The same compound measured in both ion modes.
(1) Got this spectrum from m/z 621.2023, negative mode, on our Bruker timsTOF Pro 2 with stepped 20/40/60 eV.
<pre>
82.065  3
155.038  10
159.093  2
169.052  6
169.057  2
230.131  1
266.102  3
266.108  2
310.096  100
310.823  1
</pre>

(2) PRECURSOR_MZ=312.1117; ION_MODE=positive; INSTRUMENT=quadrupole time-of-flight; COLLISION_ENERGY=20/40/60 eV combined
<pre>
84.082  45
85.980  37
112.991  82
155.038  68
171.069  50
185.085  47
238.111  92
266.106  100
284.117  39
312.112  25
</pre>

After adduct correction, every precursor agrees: 311.1048 from 621.2023 as [2M-H]-, 311.1044 from 312.1117 as [M+H]+.
Top-ranked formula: C14H18ClN3O3. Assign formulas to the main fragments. from the [M+H]+ precursor, 266.106 C13H17ClN3O+, 238.111 C12H17ClN3+, 155.038 C7H8ClN2+, 112.991 C4H2ClN2+, 84.082 C5H10N+. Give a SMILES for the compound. CC(C)c1ncc(Cl)c(C(=O)N(C2CC2)C(C)C(=O)O)n1.
